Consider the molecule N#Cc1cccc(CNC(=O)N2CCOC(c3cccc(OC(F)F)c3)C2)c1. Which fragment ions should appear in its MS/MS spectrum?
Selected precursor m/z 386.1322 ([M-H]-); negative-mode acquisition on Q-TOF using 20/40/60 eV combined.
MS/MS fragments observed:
high, >30% at m/z 148.0766 185.0418 228.0846.
mid, 5-30% at m/z 121.0298 135.0464 157.0398 157.0485 171.0277 172.0332 198.0744 200.0829 386.1312.
low, <5% at m/z 102.0369 129.0449 198.0815 208.0833.
Ion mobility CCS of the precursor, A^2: 191.5
